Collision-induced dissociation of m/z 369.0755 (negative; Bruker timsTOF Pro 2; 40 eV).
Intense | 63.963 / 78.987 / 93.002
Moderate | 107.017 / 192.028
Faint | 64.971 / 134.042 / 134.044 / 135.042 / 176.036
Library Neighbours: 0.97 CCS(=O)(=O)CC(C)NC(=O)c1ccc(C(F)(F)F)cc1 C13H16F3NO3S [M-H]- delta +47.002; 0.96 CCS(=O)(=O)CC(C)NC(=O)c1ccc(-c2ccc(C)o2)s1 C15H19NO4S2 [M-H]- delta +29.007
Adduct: [M-H]-
Neutral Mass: 370.0821
Formula: C16H19FN2O3S2
Precursor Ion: C16H18FN2O3S2-
Fragments: 93.002 C2H5O2S-, 78.987 CH3O2S-, 63.963 O2S-
Groups: amide; sulfone; benzene ring; thiazole; aryl fluoride
Smiles: CCS(=O)(=O)CC(C)NC(=O)c1cnc(Cc2ccc(F)cc2)s1
